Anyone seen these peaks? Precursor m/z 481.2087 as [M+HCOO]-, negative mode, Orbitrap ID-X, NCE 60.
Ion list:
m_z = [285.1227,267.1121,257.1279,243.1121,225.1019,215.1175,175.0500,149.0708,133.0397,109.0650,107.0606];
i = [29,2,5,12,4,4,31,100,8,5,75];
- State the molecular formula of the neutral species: C24H28N4O4
- List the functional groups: amide; benzene ring
- Assigned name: N,N'-bis[3-(acetylamino)phenyl]cyclohexane-1,4-dicarboxamide
- Annotated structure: CC(=O)Nc1cccc(NC(=O)C2CCC(C(=O)Nc3cccc(NC(C)=O)c3)CC2)c1
